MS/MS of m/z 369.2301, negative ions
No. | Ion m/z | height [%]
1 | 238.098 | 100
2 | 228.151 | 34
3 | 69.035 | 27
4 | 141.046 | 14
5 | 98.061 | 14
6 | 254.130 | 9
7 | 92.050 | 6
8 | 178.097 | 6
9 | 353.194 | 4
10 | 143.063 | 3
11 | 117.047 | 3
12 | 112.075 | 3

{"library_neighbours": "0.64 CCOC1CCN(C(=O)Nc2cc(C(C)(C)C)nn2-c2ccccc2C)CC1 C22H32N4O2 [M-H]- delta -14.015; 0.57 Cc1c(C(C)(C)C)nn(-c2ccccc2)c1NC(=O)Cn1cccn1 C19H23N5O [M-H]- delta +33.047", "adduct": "[M-H]-", "neutral_mass": "370.2369", "candidate_formulas": "C21H30N4O2 (+1.4 ppm), C19H35N2O3P (-3.1 ppm), C15H32F2N4O4 (-4.8 ppm), C17H26N10 (+8.6 ppm), C13H31FN6O5 (+9.1 ppm); 36 CHNOPSFCl formulas within 10 ppm", "formula": "C21H30N4O2", "fragments": "254.130 C15H16N3O-; 238.098 C14H12N3O-; 228.151 C14H18N3-; 98.061 C5H8NO-; 69.035 C4H5O-", "groups": "alcohol, urea, benzene ring, piperidine, pyrazole", "smiles": "Cc1c(C(C)(C)C)nn(-c2ccccc2)c1NC(=O)N1CCC(C)(O)CC1", "instrument": "Bruker timsTOF Pro 2", "collision_energy": "60 eV", "ccs": "200.2"}
